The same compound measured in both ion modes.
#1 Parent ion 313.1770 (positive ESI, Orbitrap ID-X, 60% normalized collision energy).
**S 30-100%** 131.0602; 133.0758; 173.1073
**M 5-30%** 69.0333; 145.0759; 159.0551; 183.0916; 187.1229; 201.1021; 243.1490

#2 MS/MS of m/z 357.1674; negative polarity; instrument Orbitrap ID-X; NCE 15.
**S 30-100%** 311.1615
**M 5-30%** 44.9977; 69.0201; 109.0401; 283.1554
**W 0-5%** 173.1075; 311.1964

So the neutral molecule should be 312.1697 from 313.1770 as [M+H]+; 312.1692 from 357.1674 as [M+HCOO]-.
1. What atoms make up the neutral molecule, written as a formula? C16H20N6O
2. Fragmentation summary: from the [M+HCOO]- precursor, 311.1615 C16H19N6O-, 173.1075 C11H13N2-, 69.0201 CHN4-
3. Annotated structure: CC(C)n1ccc2c(NC(=O)CCCn3cnnn3)cccc21
